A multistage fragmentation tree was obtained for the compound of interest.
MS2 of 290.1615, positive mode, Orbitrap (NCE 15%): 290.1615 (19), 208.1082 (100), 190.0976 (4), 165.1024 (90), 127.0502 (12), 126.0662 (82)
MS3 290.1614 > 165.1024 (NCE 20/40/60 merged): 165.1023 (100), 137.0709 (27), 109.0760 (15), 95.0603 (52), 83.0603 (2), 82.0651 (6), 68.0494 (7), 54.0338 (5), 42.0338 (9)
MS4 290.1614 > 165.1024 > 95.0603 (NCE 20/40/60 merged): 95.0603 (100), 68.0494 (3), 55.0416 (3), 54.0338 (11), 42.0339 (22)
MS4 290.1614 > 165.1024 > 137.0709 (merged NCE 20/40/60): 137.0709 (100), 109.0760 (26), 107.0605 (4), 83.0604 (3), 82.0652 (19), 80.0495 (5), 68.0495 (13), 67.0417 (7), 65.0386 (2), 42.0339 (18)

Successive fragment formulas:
C14H20N5O2+ -(C5H7N3O)-> C9H13N2O+ -(C4H6O)-> C5H7N2+
C14H20N5O2+ -(C5H7N3O)-> C9H13N2O+ -(C2H4)-> C7H9N2O+
Which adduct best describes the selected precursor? [M+H]+. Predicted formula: C14H19N5O2. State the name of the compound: 1-methyl-N-{[2-(1-methyl-1H-pyrazol-4-yl)oxolan-2-yl]methyl}-1H-imidazole-4-carboxamide. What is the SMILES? c1c(C(=O)NCC2(c3cnn(C)c3)CCCO2)ncn1C.
